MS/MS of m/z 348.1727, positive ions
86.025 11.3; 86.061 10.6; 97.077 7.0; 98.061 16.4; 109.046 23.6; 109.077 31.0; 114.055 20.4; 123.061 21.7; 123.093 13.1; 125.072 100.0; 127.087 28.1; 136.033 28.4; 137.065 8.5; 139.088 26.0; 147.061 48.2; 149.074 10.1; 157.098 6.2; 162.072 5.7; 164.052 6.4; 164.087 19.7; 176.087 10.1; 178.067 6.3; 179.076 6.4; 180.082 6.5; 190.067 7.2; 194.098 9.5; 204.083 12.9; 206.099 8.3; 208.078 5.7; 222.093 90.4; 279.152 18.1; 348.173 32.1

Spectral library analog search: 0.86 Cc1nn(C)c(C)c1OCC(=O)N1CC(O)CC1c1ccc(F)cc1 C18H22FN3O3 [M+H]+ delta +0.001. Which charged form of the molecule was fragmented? [M+H]+. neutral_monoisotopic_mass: 347.1645. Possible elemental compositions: C18H22FN3O3 (+2.6 ppm), C18H22F5N (-5.2 ppm), C11H25N9S2 (-5.8 ppm); 52 CHNOPSFCl formulas within 10 ppm. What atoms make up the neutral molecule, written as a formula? C18H22FN3O3. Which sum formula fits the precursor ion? C18H23FN3O3+. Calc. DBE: 9. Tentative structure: Cc1nn(C)c(C)c1OCC(=O)N1CC(O)CC1c1cccc(F)c1. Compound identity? 1-[2-(3-fluorophenyl)-4-hydroxypyrrolidin-1-yl]-2-[(1,3,5-trimethyl-1H-pyrazol-4-yl)oxy]ethan-1-one. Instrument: Bruker timsTOF Pro 2. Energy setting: 40 eV. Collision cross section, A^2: 179.5.
